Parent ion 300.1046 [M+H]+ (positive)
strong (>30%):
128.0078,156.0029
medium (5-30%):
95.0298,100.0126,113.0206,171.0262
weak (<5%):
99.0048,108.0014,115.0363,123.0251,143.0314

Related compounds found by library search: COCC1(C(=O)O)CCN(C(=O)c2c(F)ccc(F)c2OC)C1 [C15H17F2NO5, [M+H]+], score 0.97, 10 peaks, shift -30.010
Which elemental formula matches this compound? C14H15F2NO4
Which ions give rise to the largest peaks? 171.0262 C8H5F2O2+; 156.0029 C7H2F2O2+; 128.0078 C6H2F2O+
What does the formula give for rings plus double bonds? 7
functional_groups: carboxylic acid, amide, methoxy, benzene ring, pyrrolidine, aryl fluoride
Proposed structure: c1(F)ccc(F)c(OC)c1C(=O)N1CCCC1CC(=O)O
Can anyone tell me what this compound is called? 2-[1-(3,6-difluoro-2-methoxybenzoyl)pyrrolidin-2-yl]acetic acid
MS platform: Bruker timsTOF Pro 2
Collision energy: 60 eV
CCS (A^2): 158.8
